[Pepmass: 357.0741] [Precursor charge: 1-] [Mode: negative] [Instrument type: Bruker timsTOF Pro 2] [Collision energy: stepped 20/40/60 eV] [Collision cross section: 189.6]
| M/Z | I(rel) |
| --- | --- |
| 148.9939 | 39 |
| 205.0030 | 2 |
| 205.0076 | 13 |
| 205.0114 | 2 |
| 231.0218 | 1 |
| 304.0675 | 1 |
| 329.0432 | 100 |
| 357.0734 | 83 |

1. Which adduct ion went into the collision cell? [M-H]-
2. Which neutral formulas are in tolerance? C16H12F2N6S (+0.4 ppm), C18H18N2O2S2 (+1.1 ppm), C19H8F2N6 (+9.8 ppm); 133 CHNOPSFCl formulas within 10 ppm
3. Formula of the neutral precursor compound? C18H18N2O2S2
4. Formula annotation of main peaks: 329.0432 C16H13N2O2S2-; 205.0076 C9H5N2O2S-; 148.9939 C7H3NOS-
5. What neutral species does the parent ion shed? C2H4 (ethylene) to 329.0432
6. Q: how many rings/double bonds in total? 11
7. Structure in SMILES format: c12ccc(C(=O)N3CCCC3c3cccs3)cc1NC(=O)CCS2
